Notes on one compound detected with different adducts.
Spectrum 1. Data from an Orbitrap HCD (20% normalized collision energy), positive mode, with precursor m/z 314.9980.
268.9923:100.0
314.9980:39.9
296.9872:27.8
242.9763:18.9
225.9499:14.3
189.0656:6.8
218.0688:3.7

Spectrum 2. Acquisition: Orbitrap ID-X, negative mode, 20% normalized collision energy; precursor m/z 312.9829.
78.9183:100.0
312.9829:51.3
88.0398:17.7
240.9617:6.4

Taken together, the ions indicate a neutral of 313.9907 from 314.9980 as [M+H]+; 313.9902 from 312.9829 as [M-H]-.
FORMULA	C11H11BrN2O4
FRAGMENTS	from the [M+H]+ precursor, 296.9872 C11H10BrN2O3+; 268.9923 C10H10BrN2O2+; 242.9763 C8H8BrN2O2+; 225.9499 C8H5BrNO2+; 189.0656 C10H9N2O2+
SMILES	CC(O)C(=O)NN=Cc1cc2c(cc1Br)OCO2
